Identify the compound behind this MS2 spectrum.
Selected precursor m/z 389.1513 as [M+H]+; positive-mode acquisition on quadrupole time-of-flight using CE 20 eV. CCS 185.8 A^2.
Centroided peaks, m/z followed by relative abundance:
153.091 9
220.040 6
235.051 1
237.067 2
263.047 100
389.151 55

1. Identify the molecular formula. C18H23F3N2O2S
2. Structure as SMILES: C=C(C)C1OCCCC1C(=O)N1CCC(c2nc(C(F)(F)F)cs2)CC1
